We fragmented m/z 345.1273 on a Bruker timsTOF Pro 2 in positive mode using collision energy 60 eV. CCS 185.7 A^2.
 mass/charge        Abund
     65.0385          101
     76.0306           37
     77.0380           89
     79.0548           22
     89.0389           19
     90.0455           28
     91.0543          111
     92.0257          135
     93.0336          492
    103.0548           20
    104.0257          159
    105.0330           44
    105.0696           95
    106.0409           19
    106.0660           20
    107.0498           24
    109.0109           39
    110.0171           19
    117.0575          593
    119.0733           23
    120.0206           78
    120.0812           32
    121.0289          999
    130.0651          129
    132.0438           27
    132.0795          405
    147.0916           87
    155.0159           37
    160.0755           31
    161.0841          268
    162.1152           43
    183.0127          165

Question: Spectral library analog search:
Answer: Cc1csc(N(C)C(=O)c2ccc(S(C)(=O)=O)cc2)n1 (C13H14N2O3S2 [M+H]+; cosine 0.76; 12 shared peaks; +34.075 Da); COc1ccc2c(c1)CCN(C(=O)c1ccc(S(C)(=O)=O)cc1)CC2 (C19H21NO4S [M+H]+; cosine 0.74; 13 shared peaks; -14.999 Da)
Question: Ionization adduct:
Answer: [M+H]+
Question: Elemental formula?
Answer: C18H20N2O3S
Question: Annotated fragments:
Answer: 183.0127 C8H7O3S+; 161.0841 C10H11NO+; 132.0795 C9H10N+; 130.0651 C9H8N+; 117.0575 C8H7N+; 105.0696 C8H9+; 104.0257 C7H4O+; 91.0543 C7H7+
Question: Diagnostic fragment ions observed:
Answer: 105.0330 = benzoyl, 91.0543 = benzyl/tropylium, 77.0380 = phenyl
Question: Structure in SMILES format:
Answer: CN1CCN(C(=O)c2ccc(S(C)(=O)=O)cc2)c2ccccc2C1
